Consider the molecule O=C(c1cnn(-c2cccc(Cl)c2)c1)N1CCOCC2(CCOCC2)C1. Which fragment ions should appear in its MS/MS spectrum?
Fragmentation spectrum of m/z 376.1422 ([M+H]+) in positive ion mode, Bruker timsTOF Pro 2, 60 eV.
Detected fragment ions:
• 111.0003 — 108 C6H4Cl+
• 114.0346 — 23
• 123.0002 — 50
• 138.0111 — 99
• 141.0452 — 45 C9H5N2+
• 142.0534 — 151 C9H6N2+
• 149.0157 — 55
• 150.0115 — 213
• 162.0113 — 29 C9H5ClN+
• 163.0068 — 52
• 170.0483 — 26
• 177.0221 — 75 C9H6ClN2+
• 178.0059 — 71
• 179.0033 — 45
• 205.0174 — 999 C10H6ClN2O+
